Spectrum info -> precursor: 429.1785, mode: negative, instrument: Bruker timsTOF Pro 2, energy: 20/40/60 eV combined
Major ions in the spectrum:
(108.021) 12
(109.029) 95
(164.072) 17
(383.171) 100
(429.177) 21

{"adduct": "[M+HCOO]-", "neutral_losses": "CH2O2 (formic acid from the adduct) to 383.171", "formula": "C20H24N4O4", "smiles": "O=C(NCc1cccnc1N1CCOCC1)NCC1COc2ccccc2O1"}
